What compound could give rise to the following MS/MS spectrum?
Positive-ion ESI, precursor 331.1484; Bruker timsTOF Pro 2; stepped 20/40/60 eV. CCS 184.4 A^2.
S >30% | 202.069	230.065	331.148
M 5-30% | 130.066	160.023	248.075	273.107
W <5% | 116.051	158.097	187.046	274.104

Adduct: [M+H]+
Neutral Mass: 330.1402
Precursor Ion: C18H23N2O2S+
Formula: C18H22N2O2S
Rdbe: 9
Smiles: CC1CN(C(=O)c2csc(-c3ccc(C(C)C)cc3)n2)CCO1
